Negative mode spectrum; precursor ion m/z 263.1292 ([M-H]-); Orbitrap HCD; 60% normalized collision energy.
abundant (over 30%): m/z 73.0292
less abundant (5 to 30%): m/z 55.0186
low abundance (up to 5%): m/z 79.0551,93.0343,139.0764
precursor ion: C15H19O4-
fragments: 73.0292 C3H5O2-; 55.0186 C3H3O-
formula: C15H20O4
class: Terpene lactones
groups: carboxylic acid; lactone
smiles: C(=O)(O)C1=CCCC(C)=CC2OC(=O)C(C)C2CC1
